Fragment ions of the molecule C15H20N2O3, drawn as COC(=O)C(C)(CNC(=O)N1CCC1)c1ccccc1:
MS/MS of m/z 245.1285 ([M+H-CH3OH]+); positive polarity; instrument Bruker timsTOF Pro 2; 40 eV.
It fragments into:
84.0437 100 C4H6NO+
131.0751 69
117.0586 66
CCS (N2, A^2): 152.6
